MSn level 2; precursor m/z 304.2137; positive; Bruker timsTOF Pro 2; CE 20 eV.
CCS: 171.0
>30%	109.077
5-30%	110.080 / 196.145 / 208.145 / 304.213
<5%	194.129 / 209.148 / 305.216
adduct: [M+H]+
neutral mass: 303.2059
precursor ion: C16H26N5O+
fragments: 208.145 C11H18N3O+, 196.145 C10H18N3O+, 109.077 C6H9N2+
formula: C16H25N5O
rdbe: 7
groups: secondary amine; imidazole; pyrazole
smiles: CCn1ccnc1C1OCCCC1NCc1cnn(C)c1C
